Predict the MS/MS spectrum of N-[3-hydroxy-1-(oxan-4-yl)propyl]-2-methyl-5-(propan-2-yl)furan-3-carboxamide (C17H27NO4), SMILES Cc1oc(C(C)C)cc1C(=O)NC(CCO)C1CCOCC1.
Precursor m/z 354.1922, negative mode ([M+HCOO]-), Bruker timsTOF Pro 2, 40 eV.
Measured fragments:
INTENSE: [123.082 [C8H11O-] / 166.088 [C9H12NO2-] / 265.133 [C14H19NO4-] / 308.187 [C17H26NO4-]]
MODERATE: [110.061 [C6H8NO-] / 140.071 [C7H10NO2-]]
FAINT: [139.075 [C8H11O2-]]
